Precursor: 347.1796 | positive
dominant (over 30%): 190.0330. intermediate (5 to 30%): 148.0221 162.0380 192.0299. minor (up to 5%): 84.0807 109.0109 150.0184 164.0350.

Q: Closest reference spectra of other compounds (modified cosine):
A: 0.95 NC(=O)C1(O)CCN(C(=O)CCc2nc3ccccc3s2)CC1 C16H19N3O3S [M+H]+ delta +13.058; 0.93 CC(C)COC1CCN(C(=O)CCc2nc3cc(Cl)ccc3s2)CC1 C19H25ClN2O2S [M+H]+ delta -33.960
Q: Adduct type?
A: [M+H]+
Q: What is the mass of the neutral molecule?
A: 346.1715
Q: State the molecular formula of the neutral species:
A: C19H26N2O2S
Q: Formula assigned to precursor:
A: C19H27N2O2S+
Q: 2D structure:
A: CC(C)COC1CCN(C(=O)CCc2nc3ccccc3s2)CC1
Q: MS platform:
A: Bruker timsTOF Pro 2
Q: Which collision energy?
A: 40 eV
Q: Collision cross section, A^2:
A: 190.7
